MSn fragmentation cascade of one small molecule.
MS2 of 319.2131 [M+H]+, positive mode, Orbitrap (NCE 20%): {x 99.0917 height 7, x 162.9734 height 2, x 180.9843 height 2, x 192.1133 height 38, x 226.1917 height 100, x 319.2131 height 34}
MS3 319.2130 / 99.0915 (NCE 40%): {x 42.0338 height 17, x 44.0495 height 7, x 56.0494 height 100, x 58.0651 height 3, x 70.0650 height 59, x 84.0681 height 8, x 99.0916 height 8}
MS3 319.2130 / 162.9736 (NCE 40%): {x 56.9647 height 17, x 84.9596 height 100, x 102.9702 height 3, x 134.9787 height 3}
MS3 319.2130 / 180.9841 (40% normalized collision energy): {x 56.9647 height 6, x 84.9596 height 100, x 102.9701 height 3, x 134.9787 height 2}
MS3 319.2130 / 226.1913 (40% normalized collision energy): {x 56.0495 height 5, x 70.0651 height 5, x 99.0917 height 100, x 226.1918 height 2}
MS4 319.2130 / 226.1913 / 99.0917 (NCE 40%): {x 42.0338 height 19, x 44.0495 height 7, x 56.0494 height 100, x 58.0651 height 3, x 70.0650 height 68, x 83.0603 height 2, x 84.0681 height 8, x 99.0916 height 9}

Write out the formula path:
C17H27N4O2+, minus C12H16N2O2 gives C5H11N2+
C17H27N4O2+, minus C5H3NO gives C12H24N3O+, minus C7H13NO gives C5H11N2+
What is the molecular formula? C17H26N4O2. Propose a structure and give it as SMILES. CC1CCCCN1C(=O)CN1CCN(C(=O)c2ccc[nH]2)CC1.
